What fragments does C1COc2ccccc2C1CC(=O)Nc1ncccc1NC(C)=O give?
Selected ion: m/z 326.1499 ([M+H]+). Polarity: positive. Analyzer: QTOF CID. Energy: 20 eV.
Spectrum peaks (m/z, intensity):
110.072, 9; 131.049, 4; 133.065, 22; 152.082, 100; 284.140, 11; 326.150, 24
Ion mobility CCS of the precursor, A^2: 169.8
